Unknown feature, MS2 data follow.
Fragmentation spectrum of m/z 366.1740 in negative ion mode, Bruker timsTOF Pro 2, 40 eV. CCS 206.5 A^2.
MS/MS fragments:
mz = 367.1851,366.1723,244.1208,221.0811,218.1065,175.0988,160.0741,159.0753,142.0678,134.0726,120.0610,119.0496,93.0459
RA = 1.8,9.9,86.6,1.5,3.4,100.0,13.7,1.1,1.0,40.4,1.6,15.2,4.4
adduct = [M-H]-
formula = C20H22FN5O
smiles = Cc1nn(C)c(C)c1-c1cc(C(=O)NC2CC(c3ccccc3F)C2)[nH]n1
